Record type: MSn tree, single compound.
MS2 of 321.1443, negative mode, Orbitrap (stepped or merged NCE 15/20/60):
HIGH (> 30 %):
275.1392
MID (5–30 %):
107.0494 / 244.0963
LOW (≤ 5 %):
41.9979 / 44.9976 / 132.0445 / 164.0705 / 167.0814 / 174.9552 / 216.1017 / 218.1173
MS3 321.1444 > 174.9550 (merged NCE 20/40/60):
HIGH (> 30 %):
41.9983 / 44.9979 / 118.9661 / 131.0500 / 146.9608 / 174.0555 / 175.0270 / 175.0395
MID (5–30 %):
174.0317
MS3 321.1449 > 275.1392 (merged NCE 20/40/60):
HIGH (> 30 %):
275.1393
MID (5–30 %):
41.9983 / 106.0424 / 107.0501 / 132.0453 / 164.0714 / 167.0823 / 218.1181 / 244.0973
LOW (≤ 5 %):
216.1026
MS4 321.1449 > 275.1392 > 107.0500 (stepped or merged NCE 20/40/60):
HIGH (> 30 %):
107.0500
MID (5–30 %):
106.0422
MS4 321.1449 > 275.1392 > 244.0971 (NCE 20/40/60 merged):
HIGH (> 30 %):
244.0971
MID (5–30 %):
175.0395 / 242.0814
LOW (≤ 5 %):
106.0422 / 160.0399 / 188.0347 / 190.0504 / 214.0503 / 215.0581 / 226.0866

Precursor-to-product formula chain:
C16H21N2O5- -(CH2O2)-> C15H19N2O3- -(C8H12N2O2)-> C7H7O-
C16H21N2O5- -(CH2O2)-> C15H19N2O3- -(CH5N)-> C14H14NO3-
{"adduct": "[M+HCOO]-", "formula": "C15H20N2O3", "smiles": "CNC(=O)C1CCCCN1C(=O)c1ccc(C)c(O)c1"}
